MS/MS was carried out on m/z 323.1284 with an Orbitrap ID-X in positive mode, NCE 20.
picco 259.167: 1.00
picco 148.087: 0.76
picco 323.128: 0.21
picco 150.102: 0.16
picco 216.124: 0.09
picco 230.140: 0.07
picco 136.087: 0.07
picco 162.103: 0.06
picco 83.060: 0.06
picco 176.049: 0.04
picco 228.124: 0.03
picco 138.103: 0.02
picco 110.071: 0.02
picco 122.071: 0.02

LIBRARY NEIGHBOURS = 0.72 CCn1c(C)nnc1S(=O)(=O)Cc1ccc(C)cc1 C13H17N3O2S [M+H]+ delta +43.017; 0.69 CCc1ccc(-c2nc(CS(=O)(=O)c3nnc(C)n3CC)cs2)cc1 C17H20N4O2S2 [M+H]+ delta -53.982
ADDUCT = [M+H]+
CANDIDATE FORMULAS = C13H18N6O2S (-0.2 ppm), C11H20FN4O4P (+1.6 ppm), C10H22ClF3N4S (+1.7 ppm), C18H20F2OS (+2.6 ppm); 27 CHNOPSFCl formulas within 5 ppm
FORMULA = C13H18N6O2S
GROUPS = sulfonamide, imidazole
SMILES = n1(C)ccnc1S(=O)(=O)N(C)C1CN(c2ccc(C)nn2)C1
NAME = N,1-dimethyl-N-[1-(6-methylpyridazin-3-yl)azetidin-3-yl]-1H-imidazole-2-sulfonamide
